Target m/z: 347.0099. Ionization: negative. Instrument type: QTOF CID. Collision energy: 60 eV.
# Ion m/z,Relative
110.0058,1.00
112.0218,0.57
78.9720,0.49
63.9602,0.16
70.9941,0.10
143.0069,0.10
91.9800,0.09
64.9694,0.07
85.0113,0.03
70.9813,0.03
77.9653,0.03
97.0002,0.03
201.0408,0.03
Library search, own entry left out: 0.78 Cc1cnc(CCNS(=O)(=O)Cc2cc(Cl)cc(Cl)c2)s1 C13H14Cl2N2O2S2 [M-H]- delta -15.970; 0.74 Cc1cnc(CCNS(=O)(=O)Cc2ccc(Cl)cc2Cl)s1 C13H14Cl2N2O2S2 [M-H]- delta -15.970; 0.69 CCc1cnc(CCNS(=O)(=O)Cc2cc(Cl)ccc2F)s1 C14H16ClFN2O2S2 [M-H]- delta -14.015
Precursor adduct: [M-H]-
Which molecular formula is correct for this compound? C13H14ClFN2O2S2
Annotated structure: Cc1cnc(CCNS(=O)(=O)Cc2ccc(F)c(Cl)c2)s1
